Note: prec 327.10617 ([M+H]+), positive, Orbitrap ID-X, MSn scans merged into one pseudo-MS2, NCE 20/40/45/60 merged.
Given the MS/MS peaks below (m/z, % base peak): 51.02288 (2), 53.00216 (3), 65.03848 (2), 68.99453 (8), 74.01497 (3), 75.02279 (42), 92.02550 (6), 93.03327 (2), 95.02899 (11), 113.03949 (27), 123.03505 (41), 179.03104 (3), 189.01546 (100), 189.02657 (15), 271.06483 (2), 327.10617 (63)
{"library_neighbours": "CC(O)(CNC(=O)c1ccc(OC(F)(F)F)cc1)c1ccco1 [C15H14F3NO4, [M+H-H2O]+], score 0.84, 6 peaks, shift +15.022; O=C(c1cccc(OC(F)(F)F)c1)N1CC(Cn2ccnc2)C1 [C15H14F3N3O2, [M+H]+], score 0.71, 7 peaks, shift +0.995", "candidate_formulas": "C14H13F3N4O2 (-0.5 ppm), C17H15FN4S (-3.8 ppm), C11H19F5O3S (+4.3 ppm); 35 CHNOPSFCl formulas within 5 ppm", "formula": "C14H13F3N4O2", "fragments": "189.01546 C8H4F3O2+, 75.02279 C6H3+, 68.99453 CF3+", "name": "3-METHYL-7-[4-(TRIFLUOROMETHOXY)BENZOYL]-5H,6H,7H,8H-[1,2,4]TRIAZOLO[4,3-A]PYRAZINE", "smiles": "Cc1nnc2n1CCN(C(=O)c1ccc(OC(F)(F)F)cc1)C2"}
